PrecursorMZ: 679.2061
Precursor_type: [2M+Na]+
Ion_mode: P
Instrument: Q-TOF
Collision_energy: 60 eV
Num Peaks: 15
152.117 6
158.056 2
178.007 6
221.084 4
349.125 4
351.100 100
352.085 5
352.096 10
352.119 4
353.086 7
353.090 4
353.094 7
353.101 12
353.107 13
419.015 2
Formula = C17H17ClN4O
Smiles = O=C(c1c[nH]c2cc(Cl)ccc12)N1CCCC(n2cccn2)C1
